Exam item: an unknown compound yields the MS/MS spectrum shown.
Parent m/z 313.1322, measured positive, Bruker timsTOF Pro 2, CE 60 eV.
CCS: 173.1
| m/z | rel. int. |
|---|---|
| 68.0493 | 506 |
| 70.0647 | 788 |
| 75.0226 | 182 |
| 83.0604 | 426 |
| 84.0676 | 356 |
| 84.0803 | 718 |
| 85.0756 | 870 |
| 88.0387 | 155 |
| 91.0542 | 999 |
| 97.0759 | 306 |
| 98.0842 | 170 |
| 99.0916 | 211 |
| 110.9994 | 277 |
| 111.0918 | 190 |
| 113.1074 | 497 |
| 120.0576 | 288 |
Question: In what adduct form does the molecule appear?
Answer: [M+H]+
Question: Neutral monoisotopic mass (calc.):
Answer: 312.1241
Question: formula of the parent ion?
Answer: C15H22ClN2O3+
Question: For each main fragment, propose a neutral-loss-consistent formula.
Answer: 91.0542 C7H7+, 85.0756 C4H9N2+, 84.0803 C5H10N+, 70.0647 C4H8N+, 68.0493 C4H6N+
Question: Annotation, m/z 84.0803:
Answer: C5H10N+
Question: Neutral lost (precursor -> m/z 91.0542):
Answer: C8H15ClN2O3
Question: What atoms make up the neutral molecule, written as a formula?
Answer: C15H21ClN2O3
Question: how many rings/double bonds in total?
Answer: 6
Question: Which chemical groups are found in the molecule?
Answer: tertiary amine, carbamate, benzene ring, piperazine, aryl chloride
Question: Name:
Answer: ethyl 4-[2-(2-chlorophenoxy)ethyl]piperazine-1-carboxylate
Question: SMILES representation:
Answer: CCOC(=O)N1CCN(CCOc2ccccc2Cl)CC1
